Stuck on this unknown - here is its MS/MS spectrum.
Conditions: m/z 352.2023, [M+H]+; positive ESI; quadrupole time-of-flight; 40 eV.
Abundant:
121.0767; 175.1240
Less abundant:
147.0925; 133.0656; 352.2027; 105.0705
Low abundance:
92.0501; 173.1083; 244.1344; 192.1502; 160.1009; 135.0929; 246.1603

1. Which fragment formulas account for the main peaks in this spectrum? 175.1240 C11H15N2+, 147.0925 C9H11N2+, 121.0767 C7H9N2+
2. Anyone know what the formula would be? C21H25N3O2
3. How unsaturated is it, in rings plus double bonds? 11
4. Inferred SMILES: Cc1cccc(N2CCC(NC(=O)C3COc4ccccc4C3)CC2)n1
5. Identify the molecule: N-[1-(6-methylpyridin-2-yl)piperidin-4-yl]-3,4-dihydro-2H-1-benzopyran-3-carboxamide
